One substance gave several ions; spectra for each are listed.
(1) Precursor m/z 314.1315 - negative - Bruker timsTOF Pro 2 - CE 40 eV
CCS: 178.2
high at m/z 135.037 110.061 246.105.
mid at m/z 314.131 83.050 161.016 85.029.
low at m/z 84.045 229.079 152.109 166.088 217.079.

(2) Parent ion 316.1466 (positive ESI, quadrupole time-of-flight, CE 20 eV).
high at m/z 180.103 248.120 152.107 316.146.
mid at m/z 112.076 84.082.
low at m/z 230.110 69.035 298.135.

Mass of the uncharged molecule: 315.1388 from 314.1315 as [M-H]-, 315.1393 from 316.1466 as [M+H]+.
Give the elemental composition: C17H18FN3O2. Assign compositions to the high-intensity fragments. from the [M-H]- precursor, 246.105 C13H13FN3O-, 161.016 C8H2FN2O-, 135.037 C7H4FN2-, 110.061 C6H8NO-, 83.050 C5H7O-. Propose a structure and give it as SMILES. N#Cc1cc(NC(=O)C2CCCN(C(=O)C3CC3)C2)ccc1F.
